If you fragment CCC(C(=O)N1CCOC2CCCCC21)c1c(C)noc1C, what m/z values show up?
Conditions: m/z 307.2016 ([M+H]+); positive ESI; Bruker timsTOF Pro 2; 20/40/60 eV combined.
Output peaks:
strong (>30%): 138.0920 [C8H12NO+] 307.2024 [C17H27N2O3+]
medium (5-30%): 79.0545 [C6H7+] 81.0703 [C6H9+] 96.0811 [C6H10N+] 124.0761 [C7H10NO+] 142.1232 [C8H16NO+]
weak (<5%): 70.0289 [C3H4NO+] 77.0389 [C6H5+] 80.0497 [C5H6N+] 81.0576 [C5H7N+] 82.0671 [C5H8N+] 94.0656 [C6H8N+] 95.0730 [C6H9N+] 209.1291 [C11H17N2O2+] 210.1133 [C11H16NO3+]
